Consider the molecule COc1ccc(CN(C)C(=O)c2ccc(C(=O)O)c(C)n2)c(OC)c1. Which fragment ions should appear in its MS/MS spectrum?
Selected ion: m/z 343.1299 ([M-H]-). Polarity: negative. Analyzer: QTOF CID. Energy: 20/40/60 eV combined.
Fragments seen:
107.0505; 7
121.0285; 5
133.0765; 4
134.0267; 18
137.0601; 12
146.0239; 8
149.0709; 16
161.0488; 19
163.0879; 27
164.0724; 29
176.0714; 9
269.0942; 13
269.1305; 6
284.1166; 6
299.1408; 100
343.1301; 61
Collision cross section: 180.5
